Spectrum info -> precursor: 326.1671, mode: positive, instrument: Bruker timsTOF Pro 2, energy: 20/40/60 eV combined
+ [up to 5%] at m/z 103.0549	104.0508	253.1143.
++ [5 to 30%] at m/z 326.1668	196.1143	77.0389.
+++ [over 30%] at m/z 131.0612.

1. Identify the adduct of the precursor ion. [M+H]+
2. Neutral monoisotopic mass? 325.1590
3. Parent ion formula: C19H21FN3O+
4. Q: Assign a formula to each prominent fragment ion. 196.1143 C11H15FNO+, 77.0389 C6H5+
5. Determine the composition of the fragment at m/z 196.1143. C11H15FNO+
6. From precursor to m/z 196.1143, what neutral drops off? C8H6N2
7. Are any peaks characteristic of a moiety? 77.0389 = phenyl
8. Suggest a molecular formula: C19H20FN3O
9. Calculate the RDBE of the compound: 11
10. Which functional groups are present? tertiary amine, benzene ring, morpholine, pyrazole, aryl fluoride
11. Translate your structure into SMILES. C(c1ccc2cn[nH]c2c1)N1CCOC(c2ccc(F)c(C)c2)C1
